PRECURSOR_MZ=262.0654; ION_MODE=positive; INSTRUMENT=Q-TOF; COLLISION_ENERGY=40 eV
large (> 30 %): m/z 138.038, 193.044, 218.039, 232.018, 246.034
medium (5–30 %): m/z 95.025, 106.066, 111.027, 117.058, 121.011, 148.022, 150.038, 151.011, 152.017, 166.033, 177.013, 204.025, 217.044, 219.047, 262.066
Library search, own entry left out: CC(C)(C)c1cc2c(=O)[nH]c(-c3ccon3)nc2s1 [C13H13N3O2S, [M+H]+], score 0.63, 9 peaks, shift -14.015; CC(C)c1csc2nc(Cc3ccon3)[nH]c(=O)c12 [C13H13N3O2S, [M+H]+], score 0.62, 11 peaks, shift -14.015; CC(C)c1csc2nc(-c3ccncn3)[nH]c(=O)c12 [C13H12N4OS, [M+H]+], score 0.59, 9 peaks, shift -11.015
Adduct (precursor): [M+H]+
Deduce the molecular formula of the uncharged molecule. C12H11N3O2S
PRECURSOR_FORMULA: C12H12N3O2S+
Which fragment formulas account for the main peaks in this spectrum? 246.034 C11H8N3O2S+, 232.018 C10H6N3O2S+, 218.039 C10H8N3OS+, 193.044 C9H9N2OS+, 177.013 C8H5N2OS+
Anyone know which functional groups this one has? thiophene, pyrimidine
Assigned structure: CC(C)c1csc2nc(-c3ccon3)[nH]c(=O)c12
